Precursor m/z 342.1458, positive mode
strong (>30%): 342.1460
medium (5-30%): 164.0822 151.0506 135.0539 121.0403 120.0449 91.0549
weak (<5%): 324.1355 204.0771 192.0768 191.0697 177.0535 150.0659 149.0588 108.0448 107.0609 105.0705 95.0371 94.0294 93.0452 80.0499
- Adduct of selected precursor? [M+H]+
- Suggest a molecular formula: C18H19N3O4
- Fragment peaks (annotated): 164.0822 C8H10N3O+, 150.0659 C7H8N3O+, 91.0549 C7H7+
- Telltale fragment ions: 91.0549 = benzyl/tropylium
- Functional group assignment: alcohol; methoxy; benzene ring; pyridine
- Predicted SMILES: COc1cnccc1-c1noc(CC(O)COCc2ccccc2)n1
- MS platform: Bruker timsTOF Pro 2
- Collision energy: 20/40/60 eV combined
- Collision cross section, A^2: 180.0
